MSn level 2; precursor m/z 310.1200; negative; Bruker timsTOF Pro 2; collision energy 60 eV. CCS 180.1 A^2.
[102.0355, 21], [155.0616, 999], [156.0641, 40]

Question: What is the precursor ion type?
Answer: [M-H]-
Question: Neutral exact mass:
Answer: 311.1270
Question: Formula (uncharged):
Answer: C17H17N3O3
Question: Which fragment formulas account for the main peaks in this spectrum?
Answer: 155.0616 C10H7N2-
Question: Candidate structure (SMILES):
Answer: O=C(O)C1CCCN(C(=O)c2cnc(-c3ccccc3)nc2)C1
Question: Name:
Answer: 1-(2-phenylpyrimidine-5-carbonyl)piperidine-3-carboxylic acid
